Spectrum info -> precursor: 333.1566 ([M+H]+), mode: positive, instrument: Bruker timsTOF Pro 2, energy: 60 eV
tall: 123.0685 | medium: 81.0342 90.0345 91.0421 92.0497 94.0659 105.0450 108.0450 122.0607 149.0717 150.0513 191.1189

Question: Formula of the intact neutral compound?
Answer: C16H20N4O4
Question: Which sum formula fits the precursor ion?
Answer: C16H21N4O4+
Question: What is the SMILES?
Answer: COc1cc(C(=O)N2CCOC(C)C2c2nc(C)no2)cc(C)n1
